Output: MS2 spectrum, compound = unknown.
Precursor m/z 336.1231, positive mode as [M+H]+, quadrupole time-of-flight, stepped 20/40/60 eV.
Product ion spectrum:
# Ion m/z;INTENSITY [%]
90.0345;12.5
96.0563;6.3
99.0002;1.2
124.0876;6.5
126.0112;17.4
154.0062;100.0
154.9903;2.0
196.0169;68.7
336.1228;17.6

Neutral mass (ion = [M+H]+): 336.1231 - 1.0073 = 335.1158 Da.
formula_candidates=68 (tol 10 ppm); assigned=C15H18ClN5O2; error=+2.7 ppm; rdbe=9
Interpretation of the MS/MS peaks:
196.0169 C9H7ClNO2+, loss of C6H12N4
154.0062 C7H5ClNO+, loss of C8H14N4O
126.0112 C6H5ClN+, loss of C9H14N4O2
124.0876 C6H10N3+, loss of C9H9ClN2O2
96.0563 C4H6N3+, loss of C11H13ClN2O2
90.0345 C6H4N+, loss of C9H15ClN4O2
Which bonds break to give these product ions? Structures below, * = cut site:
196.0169 *C(=O)c1ccc(NC(C)=O)c(Cl)c1
126.0112 *Nc1ccc(*)cc1Cl
124.0876 *C(C)c1ncnn1CC
96.0563 *c1ncnn1CC
Conclusion: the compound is CCn1ncnc1C(C)NC(=O)c1ccc(NC(C)=O)c(Cl)c1, formula C15H18ClN5O2.
